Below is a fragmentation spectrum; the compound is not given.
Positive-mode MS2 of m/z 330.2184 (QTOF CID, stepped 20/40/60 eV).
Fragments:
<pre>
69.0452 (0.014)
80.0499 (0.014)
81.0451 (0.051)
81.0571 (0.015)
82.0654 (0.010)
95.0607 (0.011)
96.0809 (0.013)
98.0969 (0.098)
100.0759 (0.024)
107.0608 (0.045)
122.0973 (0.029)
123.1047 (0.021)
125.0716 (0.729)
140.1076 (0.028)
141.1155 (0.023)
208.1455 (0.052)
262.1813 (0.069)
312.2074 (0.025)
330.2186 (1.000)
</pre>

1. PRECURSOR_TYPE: [M+H]+
2. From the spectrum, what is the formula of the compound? C19H27N3O2
3. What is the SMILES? Cc1cccc(C)c1OC1CCN(CC(O)Cn2cccn2)CC1
4. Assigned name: 1-[4-(2,6-dimethylphenoxy)piperidin-1-yl]-3-(1H-pyrazol-1-yl)propan-2-ol
